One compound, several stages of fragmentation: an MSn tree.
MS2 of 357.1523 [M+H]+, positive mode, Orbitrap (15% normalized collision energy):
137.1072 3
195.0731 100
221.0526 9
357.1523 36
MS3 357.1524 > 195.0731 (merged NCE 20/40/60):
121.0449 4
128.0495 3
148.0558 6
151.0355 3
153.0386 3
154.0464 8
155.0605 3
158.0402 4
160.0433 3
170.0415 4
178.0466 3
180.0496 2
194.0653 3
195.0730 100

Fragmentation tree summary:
C19H19F2N4O+ -(C9H10N2O)-> C10H9F2N2+
FORMULA: C19H18F2N4O
CLASS: Quinolines and derivatives / Haloquinolines
SMILES: Cc1cc(NC(=O)Nc2ccc(N(C)C)cc2)c2cc(F)cc(F)c2n1
